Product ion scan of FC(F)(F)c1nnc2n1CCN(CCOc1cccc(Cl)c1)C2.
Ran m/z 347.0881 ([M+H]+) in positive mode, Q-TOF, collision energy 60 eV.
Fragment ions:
82.0660 = 17, 91.0548 = 100, 111.0002 = 46, 118.0217 = 14, 120.0574 = 32, 138.0278 = 16, 164.0440 = 17, 191.0546 = 21
